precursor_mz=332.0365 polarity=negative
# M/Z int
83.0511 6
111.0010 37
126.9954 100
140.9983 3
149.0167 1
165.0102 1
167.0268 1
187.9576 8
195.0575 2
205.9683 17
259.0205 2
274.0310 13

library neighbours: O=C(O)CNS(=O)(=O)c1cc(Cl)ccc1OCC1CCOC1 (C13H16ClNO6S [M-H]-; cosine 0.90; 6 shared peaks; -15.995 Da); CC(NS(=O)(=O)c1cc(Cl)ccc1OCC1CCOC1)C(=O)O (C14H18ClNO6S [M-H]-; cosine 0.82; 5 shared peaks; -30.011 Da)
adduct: [M-H]-
neutral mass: 333.0438
candidate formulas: C13H16ClNO5S (0.0 ppm), C9H7ClF3N9 (-8.2 ppm), C12H11N7OS2 (-8.6 ppm); 90 CHNOPSFCl formulas within 10 ppm
formula: C13H16ClNO5S
smiles: O=C(O)CNS(=O)(=O)c1cc(Cl)ccc1OCC1CCC1
instrument: Bruker timsTOF Pro 2
collision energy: 40 eV
ccs: 172.8
